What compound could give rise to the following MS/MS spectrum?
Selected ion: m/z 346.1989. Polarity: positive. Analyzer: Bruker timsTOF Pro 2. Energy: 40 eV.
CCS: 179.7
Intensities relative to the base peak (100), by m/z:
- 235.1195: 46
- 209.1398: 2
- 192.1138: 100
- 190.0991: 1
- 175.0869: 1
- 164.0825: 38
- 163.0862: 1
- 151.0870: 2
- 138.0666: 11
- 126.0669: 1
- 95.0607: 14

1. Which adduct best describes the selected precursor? [M+H]+
2. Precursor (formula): C16H24N7O2+
3. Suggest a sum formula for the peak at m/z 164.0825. C8H10N3O+
4. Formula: C16H23N7O2
5. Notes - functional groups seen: aniline nitrogen, urea, piperidine, pyrazole
6. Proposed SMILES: C1CC(NC(=O)NCc2c[nH]nc2C)CN(c2nccn(C)c2=O)C1
